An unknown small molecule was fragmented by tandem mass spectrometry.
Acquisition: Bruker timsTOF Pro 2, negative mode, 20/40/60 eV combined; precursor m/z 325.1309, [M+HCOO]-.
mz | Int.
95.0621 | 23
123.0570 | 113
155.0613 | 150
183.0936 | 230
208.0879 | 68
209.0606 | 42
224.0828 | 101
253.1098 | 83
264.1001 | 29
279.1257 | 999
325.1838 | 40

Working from [M+HCOO]-: M = 325.1309 - 44.9982 = 280.1327 Da.
Mass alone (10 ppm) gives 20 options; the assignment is C16H16N4O, error +1.0 ppm, RDBE 11.
Working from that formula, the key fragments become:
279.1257 C16H15N4O-, loss of formic acid from the adduct (CH2O2)
253.1098 C14H13N4O-, loss of C3H4O2
224.0828 C13H10N3O-, loss of C4H7NO2
208.0879 C13H10N3-, loss of C4H7NO3
183.0936 C12H11N2-, loss of C5H6N2O3
155.0613 C10H7N2-, loss of C7H10N2O3
123.0570 C6H7N2O-, loss of C11H10N2O2
Annotated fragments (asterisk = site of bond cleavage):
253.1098 *CNC(=O)NC(C)c1ccc(-c2cncnc2)cc1
224.0828 *C(=O)NC(C)c1ccc(-c2cncnc2)cc1
183.0936 *C(C)c1ccc(-c2cncnc2)cc1
155.0613 *c1ccc(-c2cncnc2)cc1
The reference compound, C#CCNC(=O)NC(C)c1ccc(-c2cncnc2)cc1, has the formula C16H16N4O.
